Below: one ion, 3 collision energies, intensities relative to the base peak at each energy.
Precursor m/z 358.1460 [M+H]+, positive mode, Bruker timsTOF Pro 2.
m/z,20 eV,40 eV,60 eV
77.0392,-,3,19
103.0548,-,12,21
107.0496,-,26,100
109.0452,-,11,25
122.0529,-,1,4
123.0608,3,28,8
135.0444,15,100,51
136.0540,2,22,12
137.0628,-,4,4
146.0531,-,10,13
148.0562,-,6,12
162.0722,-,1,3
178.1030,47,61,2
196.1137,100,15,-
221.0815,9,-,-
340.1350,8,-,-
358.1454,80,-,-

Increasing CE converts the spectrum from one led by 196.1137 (C11H15FNO+) to one led by 107.0496 (C7H7O+).
1. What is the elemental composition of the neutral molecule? C20H20FNO4
2. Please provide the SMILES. CC1CN(C(=O)Cc2ccc(C(=O)O)cc2)CC(c2ccc(F)cc2)O1
